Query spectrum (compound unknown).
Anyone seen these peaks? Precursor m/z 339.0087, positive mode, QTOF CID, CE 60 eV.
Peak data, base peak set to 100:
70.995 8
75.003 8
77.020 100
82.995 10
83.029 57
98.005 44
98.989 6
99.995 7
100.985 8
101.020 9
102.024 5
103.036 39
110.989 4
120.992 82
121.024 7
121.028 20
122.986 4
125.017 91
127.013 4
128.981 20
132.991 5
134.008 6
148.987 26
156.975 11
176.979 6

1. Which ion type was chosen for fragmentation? [M+H]+
2. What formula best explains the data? C11H9F3N2O3S2
3. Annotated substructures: thiophene; trifluoromethyl
4. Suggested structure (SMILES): C1(C(F)(F)F)CS(=O)(=O)CC1c1nc(-c2ccsc2)no1
5. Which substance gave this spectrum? 3-[3-(thiophen-3-yl)-1,2,4-oxadiazol-5-yl]-4-(trifluoromethyl)-1lambda6-thiolane-1,1-dione
